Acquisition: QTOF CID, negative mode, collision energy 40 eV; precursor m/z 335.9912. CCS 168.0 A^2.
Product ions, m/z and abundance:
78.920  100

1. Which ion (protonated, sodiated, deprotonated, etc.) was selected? [M-H]-
2. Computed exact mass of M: 336.9983
3. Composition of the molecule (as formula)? C11H16BrNO4S
4. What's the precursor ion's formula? C11H15BrNO4S-
5. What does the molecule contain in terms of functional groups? sulfonamide; furan; aryl bromide
6. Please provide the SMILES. c1(S(=O)(=O)NCC2CCOC(C)C2)ccc(Br)o1
